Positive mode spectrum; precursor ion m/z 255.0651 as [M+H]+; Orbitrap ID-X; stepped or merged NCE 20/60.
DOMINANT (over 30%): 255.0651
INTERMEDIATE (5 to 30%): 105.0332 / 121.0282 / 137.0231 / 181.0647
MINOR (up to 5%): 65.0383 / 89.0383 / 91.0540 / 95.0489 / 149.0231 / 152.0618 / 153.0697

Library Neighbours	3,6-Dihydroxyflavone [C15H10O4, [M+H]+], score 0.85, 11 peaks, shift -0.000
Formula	C15H10O4
Fragments	149.0231 C8H5O3+
Np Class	Shikimates and Phenylpropanoids > Flavonoids
Smiles	O=c1c(O)c(-c2ccccc2)oc2cc(O)ccc12
Name	3,7-dihydroxyflavone
Reported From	Zuccagnia punctata
